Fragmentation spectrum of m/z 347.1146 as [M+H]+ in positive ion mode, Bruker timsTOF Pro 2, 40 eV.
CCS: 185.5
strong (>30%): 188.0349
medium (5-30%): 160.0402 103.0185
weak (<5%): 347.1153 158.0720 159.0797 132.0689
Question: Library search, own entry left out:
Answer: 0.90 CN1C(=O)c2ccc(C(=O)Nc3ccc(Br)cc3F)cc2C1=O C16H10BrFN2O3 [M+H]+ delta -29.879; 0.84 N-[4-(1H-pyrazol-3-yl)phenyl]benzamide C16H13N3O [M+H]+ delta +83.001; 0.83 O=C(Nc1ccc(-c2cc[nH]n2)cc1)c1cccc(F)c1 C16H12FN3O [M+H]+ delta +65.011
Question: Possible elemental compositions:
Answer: C12H20ClN6O2P (-0.2 ppm), C19H14N4O3 (+2.1 ppm), C10H24FN4O2PS2 (+3.2 ppm), C12H24Cl2N2O5 (+3.2 ppm), C12H22F3N2O2PS (-5.3 ppm); 90 CHNOPSFCl formulas within 10 ppm
Question: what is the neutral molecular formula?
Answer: C19H14N4O3
Question: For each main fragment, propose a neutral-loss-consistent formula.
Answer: 188.0349 C10H6NO3+, 160.0402 C9H6NO2+, 158.0720 C9H8N3+, 132.0689 C8H8N2+, 103.0185 C7H3O+
Question: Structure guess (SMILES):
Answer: CN1C(=O)c2ccc(C(=O)N3CCn4c3nc3ccccc34)cc2C1=O
